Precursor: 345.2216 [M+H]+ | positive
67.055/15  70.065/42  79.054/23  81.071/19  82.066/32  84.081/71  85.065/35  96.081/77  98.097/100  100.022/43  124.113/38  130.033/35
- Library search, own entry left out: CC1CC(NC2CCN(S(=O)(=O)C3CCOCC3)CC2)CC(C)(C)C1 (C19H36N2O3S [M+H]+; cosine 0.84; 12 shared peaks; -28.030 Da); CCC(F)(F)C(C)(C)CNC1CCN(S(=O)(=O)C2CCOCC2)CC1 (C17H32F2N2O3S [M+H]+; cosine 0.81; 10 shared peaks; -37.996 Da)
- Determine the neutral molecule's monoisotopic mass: 344.2134
- Formulas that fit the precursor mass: C17H32N2O3S (+2.8 ppm), C16H31F3O4 (-9.1 ppm), C15H31F3N2OS (+9.9 ppm); 25 CHNOPSFCl formulas within 10 ppm
- what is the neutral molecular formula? C17H32N2O3S
- Fragment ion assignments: 130.033 C5H8NOS+; 124.113 C8H14N+; 100.022 C4H6NS+; 98.097 C6H12N+; 96.081 C6H10N+; 85.065 C5H9O+; 84.081 C5H10N+; 70.065 C4H8N+
- Candidate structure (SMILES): C=CCC(C)C(C)NC1CCN(S(=O)(=O)C2CCOCC2)CC1
- Instrument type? Bruker timsTOF Pro 2
- CE: 60 eV
- CCS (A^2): 179.3
